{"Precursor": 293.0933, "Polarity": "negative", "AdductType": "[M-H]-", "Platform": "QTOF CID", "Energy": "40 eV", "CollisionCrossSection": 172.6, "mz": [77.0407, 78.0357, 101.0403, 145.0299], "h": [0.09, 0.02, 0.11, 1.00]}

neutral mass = 294.1004
precursor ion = C17H13N2O3-
fragments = 145.0299 C9H5O2-; 101.0403 C8H5-; 77.0407 C6H5-
formula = C17H14N2O3
rdbe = 12
groups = amide; benzene ring; pyridine
smiles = CC(NC(=O)c1cc(=O)c2ccccc2o1)c1ccncc1
